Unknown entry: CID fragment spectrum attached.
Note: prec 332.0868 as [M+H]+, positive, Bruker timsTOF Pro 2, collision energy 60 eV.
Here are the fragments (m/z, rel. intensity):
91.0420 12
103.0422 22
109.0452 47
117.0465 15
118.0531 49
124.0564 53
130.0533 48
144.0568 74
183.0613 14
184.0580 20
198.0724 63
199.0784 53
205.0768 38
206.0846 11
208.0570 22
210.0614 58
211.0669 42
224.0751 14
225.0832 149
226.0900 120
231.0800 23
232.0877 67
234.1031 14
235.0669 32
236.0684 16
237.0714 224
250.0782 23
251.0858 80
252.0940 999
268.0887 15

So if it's [M+H]+, the molecule itself is 332.0868 - 1.0073 = 331.0795 Da.
10 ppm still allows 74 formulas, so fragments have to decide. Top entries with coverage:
C8H16ClF2N7OS +0.5 ppm, 99%
C16H14FN3O2S +1.4 ppm, 100%
C11H9F4N7O -2.9 ppm, 99%
Under C16H14FN3O2S, m/z 234.1031 reads as C15H12N3+; under C11H9F4N7O it has no valid formula.
C16H14FN3O2S is favoured by the fragmentation data (+1.4 ppm; RDBE 11).
Top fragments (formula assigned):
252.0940 C15H11FN3+, loss of CH4O2S
235.0669 C15H8FN2+, loss of CH7NO2S
124.0564 C7H7FN+, loss of C9H8N2O2S
109.0452 C7H6F+, loss of C9H9N3O2S; fluorobenzyl
The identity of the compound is Cc1ccc(Nc2ncnc3ccc(S(C)(=O)=O)cc23)cc1F, formula C16H14FN3O2S.
